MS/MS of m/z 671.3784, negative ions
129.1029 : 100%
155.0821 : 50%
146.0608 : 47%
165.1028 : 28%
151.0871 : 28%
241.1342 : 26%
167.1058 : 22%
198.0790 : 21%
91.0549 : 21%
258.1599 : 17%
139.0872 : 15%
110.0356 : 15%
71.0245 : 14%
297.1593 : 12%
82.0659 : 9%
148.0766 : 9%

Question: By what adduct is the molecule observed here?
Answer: [M-H]-
Question: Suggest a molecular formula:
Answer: C39H52N4O6
Question: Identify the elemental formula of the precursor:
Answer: C39H51N4O6-
Question: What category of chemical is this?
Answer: Organic acids and derivatives > Peptidomimetics > Hybrid peptides
Question: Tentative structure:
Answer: CC(C)CC(NC(=O)C(Cc1ccccc1)CC(O)C(Cc1ccccc1)NC(=O)OC(C)(C)C)C(=O)NC(Cc1ccccc1)C(N)=O
Question: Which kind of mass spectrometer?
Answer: Orbitrap ID-X
Question: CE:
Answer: NCE 60
